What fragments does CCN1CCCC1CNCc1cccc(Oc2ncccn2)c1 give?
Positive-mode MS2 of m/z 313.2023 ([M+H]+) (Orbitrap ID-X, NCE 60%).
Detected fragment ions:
<5%: [55.0540 [C4H7+] 58.0650 [C3H8N+] 110.0963 [C7H12N+] 176.0628]
5-30%: [56.0493 [C3H6N+]]
>30%: [84.0805 [C5H10N+] 112.1119 [C7H14N+]]
